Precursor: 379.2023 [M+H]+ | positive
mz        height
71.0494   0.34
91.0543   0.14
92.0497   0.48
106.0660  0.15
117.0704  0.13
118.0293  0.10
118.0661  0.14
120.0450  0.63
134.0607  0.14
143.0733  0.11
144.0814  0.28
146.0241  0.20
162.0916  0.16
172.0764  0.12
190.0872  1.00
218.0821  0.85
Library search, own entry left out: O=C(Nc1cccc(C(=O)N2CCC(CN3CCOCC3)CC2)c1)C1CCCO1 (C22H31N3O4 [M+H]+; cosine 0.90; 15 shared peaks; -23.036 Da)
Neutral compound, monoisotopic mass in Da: 378.1943
Which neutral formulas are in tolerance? C17H31ClF4O2 (+0.4 ppm), C23H26N2O3 (+1.8 ppm), C19H30F3O2P (+3.9 ppm), C19H22N8O (+8.9 ppm); 62 CHNOPSFCl formulas within 10 ppm
Which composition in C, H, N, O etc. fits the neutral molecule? C23H26N2O3
Ion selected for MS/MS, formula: C23H27N2O3+
Informative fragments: 91.0543 = benzyl/tropylium
What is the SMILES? C(=O)(Nc1cccc(C(=O)N2CCc3cc(C)cc(C)c3C2)c1)C1CCCO1
Which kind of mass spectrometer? Bruker timsTOF Pro 2
Energy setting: 60 eV
CCS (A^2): 201.7
